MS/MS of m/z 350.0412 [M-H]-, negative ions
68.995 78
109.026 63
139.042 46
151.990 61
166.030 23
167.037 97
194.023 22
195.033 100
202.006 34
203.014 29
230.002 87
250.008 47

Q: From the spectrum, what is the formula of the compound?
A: C14H13ClF3NO4
Q: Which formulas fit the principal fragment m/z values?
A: 230.002 C12H5ClNO2-; 109.026 C4H4F3-; 68.995 CF3-
Q: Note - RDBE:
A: 7
Q: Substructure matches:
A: carboxylic acid; amide; methoxy; benzene ring; pyrrolidine; trifluoromethyl; aryl chloride
Q: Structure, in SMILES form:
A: COc1cc(C(=O)N2CCC(C(=O)O)(C(F)(F)F)C2)ccc1Cl
Q: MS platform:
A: Bruker timsTOF Pro 2
Q: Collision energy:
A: 60 eV
Q: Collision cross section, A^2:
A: 170.3
